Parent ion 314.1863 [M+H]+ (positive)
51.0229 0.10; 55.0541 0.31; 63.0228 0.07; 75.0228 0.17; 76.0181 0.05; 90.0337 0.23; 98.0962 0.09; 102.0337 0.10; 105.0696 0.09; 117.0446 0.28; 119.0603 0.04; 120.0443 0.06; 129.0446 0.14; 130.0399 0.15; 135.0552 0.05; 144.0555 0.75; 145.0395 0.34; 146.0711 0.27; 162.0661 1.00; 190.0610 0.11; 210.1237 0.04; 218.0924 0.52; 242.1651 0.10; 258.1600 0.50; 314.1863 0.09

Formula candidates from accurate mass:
C18H23N3O2 (0.0 ppm), C13H24ClN7 (+2.7 ppm), C13H26F3N3S (-3.0 ppm), C12H29Cl2N5 (-3.1 ppm); 13 CHNOPSFCl formulas within 5 ppm
Best-fit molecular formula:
C18H23N3O2
Assign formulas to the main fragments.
258.1600 C15H20N3O+, 218.0924 C11H12N3O2+, 162.0661 C8H8N3O+, 145.0395 C8H5N2O+, 144.0555 C8H6N3+
SMILES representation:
CCOC(=O)c1nc(NC2CCCCCC2)c2ccccc2n1
MS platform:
Orbitrap ID-X, MSn scans merged into one pseudo-MS2
Collision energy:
merged NCE 20/30/40/45/60
